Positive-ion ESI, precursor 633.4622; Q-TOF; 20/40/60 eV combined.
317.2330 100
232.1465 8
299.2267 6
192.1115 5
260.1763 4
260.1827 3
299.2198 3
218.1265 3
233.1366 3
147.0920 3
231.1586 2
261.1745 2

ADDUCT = [2M+H]+
FORMULA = C18H28N4O
PRECURSOR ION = C36H57N8O2+
SMILES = CC(C)C1CN(C)CCN1C(=O)c1cc(N2CCCC2)ccn1
